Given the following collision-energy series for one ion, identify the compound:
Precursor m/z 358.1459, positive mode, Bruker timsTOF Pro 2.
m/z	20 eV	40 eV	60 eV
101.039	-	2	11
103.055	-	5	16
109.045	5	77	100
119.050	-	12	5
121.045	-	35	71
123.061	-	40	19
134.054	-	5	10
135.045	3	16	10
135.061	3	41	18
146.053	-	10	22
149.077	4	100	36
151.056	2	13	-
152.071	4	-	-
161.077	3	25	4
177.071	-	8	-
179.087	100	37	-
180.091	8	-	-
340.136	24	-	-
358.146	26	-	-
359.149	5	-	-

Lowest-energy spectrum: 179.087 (C11H12FO+) on top. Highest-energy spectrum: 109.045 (C7H6F+) on top.
Name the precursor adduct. [M+H]+. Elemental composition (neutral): C20H20FNO4. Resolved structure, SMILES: O=C(O)c1cccc(CNC(=O)C2(c3ccc(F)cc3)CCOCC2)c1.
